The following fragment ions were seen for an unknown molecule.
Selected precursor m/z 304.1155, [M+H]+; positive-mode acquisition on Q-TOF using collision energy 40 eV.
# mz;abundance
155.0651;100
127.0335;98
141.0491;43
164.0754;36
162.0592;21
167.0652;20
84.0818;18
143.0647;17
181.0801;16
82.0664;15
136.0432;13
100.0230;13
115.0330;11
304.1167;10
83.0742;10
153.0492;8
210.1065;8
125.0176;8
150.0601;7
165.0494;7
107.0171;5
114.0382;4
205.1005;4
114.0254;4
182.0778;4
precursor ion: C12H22N3O2S2+
fragments: 155.0651 C7H11N2S+; 141.0491 C6H9N2S+; 127.0335 C5H7N2S+
formula: C12H21N3O2S2
rdbe: 4
groups: tertiary amine, aniline nitrogen, thiazole
smiles: C1CCN(CCS(C)(=O)=O)CCN1c1nc(C)cs1
